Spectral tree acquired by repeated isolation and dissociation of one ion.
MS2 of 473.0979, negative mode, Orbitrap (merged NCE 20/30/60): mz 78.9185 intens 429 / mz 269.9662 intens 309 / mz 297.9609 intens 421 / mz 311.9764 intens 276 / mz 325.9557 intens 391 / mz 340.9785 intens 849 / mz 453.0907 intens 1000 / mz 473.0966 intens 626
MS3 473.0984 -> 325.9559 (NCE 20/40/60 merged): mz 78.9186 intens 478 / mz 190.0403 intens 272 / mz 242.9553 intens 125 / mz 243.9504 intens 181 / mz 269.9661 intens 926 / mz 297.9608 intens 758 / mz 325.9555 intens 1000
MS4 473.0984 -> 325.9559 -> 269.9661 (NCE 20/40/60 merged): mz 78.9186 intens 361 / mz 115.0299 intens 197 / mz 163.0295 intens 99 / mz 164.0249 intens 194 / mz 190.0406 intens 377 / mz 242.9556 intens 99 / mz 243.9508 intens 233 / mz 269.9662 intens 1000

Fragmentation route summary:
C22H23BrFN4O2- -(C8H18FN)-> C14H5BrN3O2- -(C2O2)-> C12H5BrN3-
{"adduct": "[M-H]-", "formula": "C22H24BrFN4O2", "class": "Diazanaphthalenes / Benzodiazines", "smiles": "COc1cc2c(Nc3ccc(Br)cc3F)ncnc2cc1OCC1CCN(C)CC1", "name": "Vandetanib"}
